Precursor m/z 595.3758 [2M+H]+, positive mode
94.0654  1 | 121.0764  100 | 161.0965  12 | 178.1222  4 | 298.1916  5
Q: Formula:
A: C18H23N3O
Q: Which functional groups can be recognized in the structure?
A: amide, benzene ring, pyrazole
Q: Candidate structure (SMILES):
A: O=C(NC1CCc2cn[nH]c2C1)c1cccc(C(C)(C)C)c1
Q: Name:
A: 3-tert-butyl-N-(4,5,6,7-tetrahydro-1H-indazol-6-yl)benzamide
Q: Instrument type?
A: Bruker timsTOF Pro 2
Q: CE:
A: 60 eV
Q: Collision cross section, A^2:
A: 241.1
